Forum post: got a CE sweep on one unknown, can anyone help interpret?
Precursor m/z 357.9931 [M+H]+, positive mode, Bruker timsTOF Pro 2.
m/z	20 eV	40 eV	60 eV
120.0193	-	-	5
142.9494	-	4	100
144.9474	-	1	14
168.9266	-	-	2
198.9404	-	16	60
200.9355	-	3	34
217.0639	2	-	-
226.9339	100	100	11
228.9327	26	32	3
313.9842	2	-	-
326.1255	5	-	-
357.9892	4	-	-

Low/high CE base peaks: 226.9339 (C8H4BrO3+) / 142.9494 (C5H4Br+).
Question: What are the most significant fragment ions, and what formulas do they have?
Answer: 226.9339 C8H4BrO3+; 198.9404 C7H4BrO2+; 142.9494 C5H4Br+
Question: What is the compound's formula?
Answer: C13H12BrNO6
Question: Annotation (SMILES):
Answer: O=C(O)C1CN(C(=O)c2cc(Br)c3c(c2)OCO3)CCO1
Question: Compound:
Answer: 4-(7-bromo-1,3-dioxaindane-5-carbonyl)morpholine-2-carboxylic acid
